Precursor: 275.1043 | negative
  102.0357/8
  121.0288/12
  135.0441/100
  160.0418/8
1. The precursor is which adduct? [M-H]-
2. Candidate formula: C14H16N2O4
3. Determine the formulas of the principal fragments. 160.0418 C9H6NO2-, 121.0288 C7H5O2-, 102.0357 C7H4N-
4. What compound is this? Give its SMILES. COC(=O)c1cccc(C(=O)NC2CC(=O)N(C)C2)c1
5. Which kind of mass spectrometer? Bruker timsTOF Pro 2
6. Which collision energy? 40 eV
7. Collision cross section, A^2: 170.5
